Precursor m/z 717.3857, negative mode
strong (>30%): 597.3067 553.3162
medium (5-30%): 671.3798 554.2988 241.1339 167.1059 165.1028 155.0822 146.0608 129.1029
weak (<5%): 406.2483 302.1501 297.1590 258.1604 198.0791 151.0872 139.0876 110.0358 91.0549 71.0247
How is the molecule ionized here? [M+HCOO]-. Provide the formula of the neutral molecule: C39H52N4O6. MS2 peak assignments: 597.3067 C35H41N4O5-; 554.2988 C34H40N3O4-; 241.1339 C15H17N2O-; 167.1059 C8H13N3O-; 165.1028 C9H13N2O-; 155.0822 C7H11N2O2-; 146.0608 C9H8NO-; 129.1029 C6H13N2O-. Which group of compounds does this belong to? Hybrid peptides. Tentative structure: CC(C)CC(NC(=O)C(Cc1ccccc1)CC(O)C(Cc1ccccc1)NC(=O)OC(C)(C)C)C(=O)NC(Cc1ccccc1)C(N)=O. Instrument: Orbitrap ID-X. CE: stepped or merged NCE 15/20/60.
